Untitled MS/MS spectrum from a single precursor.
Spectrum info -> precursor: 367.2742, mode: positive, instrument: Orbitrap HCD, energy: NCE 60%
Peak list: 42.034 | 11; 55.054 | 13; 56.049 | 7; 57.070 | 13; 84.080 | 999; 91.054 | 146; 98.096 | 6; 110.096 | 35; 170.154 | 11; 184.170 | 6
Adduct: [M+H]+
Formula: C24H34N2O
Name: bepridil
Smiles: CC(C)COCC(CN(Cc1ccccc1)c1ccccc1)N1CCCC1
